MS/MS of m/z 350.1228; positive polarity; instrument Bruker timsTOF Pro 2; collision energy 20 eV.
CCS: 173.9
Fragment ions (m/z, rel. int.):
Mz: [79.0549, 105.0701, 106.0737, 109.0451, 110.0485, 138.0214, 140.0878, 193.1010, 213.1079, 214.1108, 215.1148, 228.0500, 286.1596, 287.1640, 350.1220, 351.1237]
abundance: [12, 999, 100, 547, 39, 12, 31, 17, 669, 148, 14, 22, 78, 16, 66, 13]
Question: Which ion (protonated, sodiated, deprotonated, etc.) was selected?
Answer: [M+H]+
Question: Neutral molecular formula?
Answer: C18H20FNO3S
Question: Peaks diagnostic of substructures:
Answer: 109.0451 = fluorobenzyl
Question: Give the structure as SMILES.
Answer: C(C(=O)N(C)Cc1ccccc1F)S(=O)(=O)Cc1cccc(C)c1
